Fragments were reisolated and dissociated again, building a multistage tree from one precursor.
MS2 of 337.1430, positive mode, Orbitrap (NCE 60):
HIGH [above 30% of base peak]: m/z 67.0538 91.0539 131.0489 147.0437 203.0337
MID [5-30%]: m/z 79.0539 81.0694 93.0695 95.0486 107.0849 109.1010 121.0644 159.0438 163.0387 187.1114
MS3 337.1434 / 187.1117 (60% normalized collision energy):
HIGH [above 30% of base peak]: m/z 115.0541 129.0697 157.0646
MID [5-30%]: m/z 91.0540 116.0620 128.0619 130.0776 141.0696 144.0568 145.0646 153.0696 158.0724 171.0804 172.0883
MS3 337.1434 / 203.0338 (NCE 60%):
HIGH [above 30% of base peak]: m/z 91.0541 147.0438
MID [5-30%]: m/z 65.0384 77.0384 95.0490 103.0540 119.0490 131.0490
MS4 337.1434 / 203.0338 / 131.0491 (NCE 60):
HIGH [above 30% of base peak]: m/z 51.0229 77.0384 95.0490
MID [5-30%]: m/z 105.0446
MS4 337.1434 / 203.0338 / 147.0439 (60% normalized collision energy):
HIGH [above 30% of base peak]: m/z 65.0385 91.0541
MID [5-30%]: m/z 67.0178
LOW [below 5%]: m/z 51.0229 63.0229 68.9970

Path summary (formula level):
C21H21O4+, minus C10H14 gives C11H7O4+, minus C2O2 gives C9H7O2+
Which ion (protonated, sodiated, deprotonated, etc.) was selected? [M+H]+. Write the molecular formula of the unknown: C21H20O4. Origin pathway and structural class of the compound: Shikimates and Phenylpropanoids; Coumarins; Furocoumarins. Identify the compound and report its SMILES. C=C(C)C=CCC(C)=CCOc1c2ccoc2cc2oc(=O)ccc12. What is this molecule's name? Anhydronotoptol. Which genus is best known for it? Hansenia.
